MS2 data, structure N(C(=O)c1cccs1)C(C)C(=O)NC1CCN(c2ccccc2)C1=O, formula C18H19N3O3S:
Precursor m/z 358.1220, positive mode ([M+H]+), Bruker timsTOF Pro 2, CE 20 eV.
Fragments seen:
strong (>30%): 154.033 [C7H8NOS+] 177.103 [C10H13N2O+] 182.028 [C8H8NO2S+]
medium (5-30%): 106.066 [C7H8N+] 110.991 [C5H3OS+] 340.112 [C18H18N3O2S+]
weak (<5%): 358.122 [C18H20N3O3S+]
CCS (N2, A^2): 185.7
